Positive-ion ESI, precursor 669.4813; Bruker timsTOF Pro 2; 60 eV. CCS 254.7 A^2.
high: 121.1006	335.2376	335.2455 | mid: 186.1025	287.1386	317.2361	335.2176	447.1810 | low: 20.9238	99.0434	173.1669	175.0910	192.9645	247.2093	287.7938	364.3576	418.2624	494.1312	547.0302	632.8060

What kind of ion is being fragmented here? [2M+H]+
If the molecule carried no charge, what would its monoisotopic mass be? 334.2369
Based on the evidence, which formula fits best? C18H30N4O2
Assigned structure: CC(C)C1N(C)CC12CC(O)C(NC(=O)CCc1ccn(C)n1)C2
